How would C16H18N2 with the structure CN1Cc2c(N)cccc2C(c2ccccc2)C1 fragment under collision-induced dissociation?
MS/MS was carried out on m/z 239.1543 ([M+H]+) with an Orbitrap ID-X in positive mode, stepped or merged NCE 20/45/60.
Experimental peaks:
mz         int
239.1543   100
44.0493    31
91.0539    16
118.0648   15
196.1120   11
181.0886   9
208.1122   5
130.0649   4
179.0856   4
132.0806   4
180.0809   4
178.0778   3
